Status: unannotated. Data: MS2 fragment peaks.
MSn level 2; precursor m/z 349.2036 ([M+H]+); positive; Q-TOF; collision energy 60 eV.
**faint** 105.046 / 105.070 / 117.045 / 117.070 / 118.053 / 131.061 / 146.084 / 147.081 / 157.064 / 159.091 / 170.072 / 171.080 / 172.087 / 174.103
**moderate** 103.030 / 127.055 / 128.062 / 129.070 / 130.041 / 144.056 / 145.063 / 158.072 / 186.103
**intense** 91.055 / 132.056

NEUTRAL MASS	348.1950
PRECURSOR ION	C21H25N4O+
FRAGMENTS	132.056 C7H6N3+; 129.070 C10H9+; 91.055 C7H7+
DIAGNOSTIC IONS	91.055 = benzyl/tropylium
FORMULA	C21H24N4O
RDBE	12
GROUPS	amide; nitrile; benzene ring; pyridine; pyrrolidine
SMILES	N#Cc1ccc(NCC2CCCN2C(=O)CCCc2ccccc2)cn1
